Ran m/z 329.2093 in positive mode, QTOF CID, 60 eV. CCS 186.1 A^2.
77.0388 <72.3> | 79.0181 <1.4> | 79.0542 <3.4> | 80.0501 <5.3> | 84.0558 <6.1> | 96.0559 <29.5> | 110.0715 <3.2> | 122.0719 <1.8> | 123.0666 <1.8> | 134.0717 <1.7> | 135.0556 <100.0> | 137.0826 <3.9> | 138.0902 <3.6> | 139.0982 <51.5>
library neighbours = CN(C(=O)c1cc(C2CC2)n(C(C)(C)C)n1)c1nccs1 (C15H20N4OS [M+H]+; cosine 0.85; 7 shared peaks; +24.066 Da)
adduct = [M+H]+
neutral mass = 328.2012
formula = C17H24N6O
smiles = Cc1nnc2n1CCN(C(=O)c1cc(C3CC3)nn1C(C)(C)C)C2
